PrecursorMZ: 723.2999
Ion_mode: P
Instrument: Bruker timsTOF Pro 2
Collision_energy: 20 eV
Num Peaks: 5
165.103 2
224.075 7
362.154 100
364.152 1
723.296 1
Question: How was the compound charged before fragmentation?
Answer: [2M+H]+
Question: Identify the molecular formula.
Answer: C18H23N3O3S
Question: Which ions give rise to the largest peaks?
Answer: 224.075 C11H14NO2S+
Question: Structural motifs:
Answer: amide, aniline nitrogen, sulfonamide, benzene ring
Question: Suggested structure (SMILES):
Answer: Cc1c(C(=O)NC(C)c2ccc(N3CCCS3(=O)=O)cc2)ccn1C
